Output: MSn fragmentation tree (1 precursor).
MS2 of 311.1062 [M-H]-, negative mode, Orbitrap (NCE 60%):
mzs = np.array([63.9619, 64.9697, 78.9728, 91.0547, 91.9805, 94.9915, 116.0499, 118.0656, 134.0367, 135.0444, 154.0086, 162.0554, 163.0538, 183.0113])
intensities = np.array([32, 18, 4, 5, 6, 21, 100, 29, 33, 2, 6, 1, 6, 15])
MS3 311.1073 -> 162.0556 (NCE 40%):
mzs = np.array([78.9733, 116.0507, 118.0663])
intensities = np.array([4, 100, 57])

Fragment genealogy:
C14H19N2O4S- -(C5H11NO2S)-> C9H8NO2-
Formula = C14H20N2O4S
Smiles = O=C(O)c1cccc(CCNS(=O)(=O)N2CCCCC2)c1
